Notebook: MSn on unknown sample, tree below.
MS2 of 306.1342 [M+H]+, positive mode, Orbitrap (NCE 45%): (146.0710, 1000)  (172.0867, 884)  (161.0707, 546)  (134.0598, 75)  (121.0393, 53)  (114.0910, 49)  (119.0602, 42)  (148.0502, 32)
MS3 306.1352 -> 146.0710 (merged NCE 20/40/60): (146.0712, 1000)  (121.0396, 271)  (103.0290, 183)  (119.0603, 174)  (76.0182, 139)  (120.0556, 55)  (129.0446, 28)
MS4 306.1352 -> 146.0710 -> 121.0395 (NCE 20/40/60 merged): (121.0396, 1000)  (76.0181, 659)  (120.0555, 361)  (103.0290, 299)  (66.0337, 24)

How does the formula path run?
C17H16N5O+ -(C9H8N2O)-> C8H8N3+
Formula: C17H15N5O
In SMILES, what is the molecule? N#Cc1ccc(N2CCN(c3nc4ccccc4o3)CC2)nc1
Which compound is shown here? 6-[4-(1,3-benzoxazol-2-yl)piperazin-1-yl]pyridine-3-carbonitrile
